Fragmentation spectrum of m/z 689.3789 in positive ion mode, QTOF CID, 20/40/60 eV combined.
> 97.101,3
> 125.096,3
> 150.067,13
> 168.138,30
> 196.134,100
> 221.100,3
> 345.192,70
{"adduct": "[2M+H]+", "neutral_mass": "344.1848", "formula": "C18H24N4O3", "smiles": "CC(NC(=O)CC1CCCCC1)C(=O)Nc1ccc2[nH]c(=O)[nH]c2c1"}
